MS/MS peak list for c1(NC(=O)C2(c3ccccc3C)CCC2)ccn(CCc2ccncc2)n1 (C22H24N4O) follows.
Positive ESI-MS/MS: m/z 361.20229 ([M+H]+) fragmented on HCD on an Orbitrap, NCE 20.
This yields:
-----
256.14453 / 36 = C15H18N3O+
129.06954 / 8 = C10H9+
106.06476 / 100 = C7H8N+
-----
